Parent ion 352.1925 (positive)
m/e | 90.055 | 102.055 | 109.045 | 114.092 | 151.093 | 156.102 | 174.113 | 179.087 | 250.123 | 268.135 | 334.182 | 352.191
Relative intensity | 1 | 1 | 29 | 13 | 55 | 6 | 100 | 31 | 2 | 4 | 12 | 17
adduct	[M+H]+
formula	C19H26FNO4
neutral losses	H2O (water) to 334.182
diagnostic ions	109.045 = fluorobenzyl
rdbe	7
name	3-[4-(2-fluorophenyl)-2-methyl-N-(oxan-4-yl)butanamido]propanoic acid
smiles	CC(CCc1ccccc1F)C(=O)N(CCC(=O)O)C1CCOCC1
instrument	Bruker timsTOF Pro 2
collision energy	20 eV
ccs	176.2
